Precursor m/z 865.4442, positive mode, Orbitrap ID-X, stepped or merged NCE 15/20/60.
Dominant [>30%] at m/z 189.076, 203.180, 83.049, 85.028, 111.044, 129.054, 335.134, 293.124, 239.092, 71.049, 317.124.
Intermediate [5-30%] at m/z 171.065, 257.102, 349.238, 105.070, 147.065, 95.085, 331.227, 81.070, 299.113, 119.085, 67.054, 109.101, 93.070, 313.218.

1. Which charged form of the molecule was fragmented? [M+H]+
2. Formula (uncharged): C41H68O19
3. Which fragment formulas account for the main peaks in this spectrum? 203.180 C15H23+; 189.076 C8H13O5+; 83.049 C5H7O+
4. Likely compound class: Lipids and lipid-like molecules > Prenol lipids > Terpene glycosides
5. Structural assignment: C=CC(C)(O)CCC=C(C)CCC=C(C)COC1OC(C)C(OC2OC(C)C(OC3OC(C)C(OC4OC(C)C(OC(C)=O)C(O)C4O)C(O)C3O)C(O)C2O)C(O)C1O
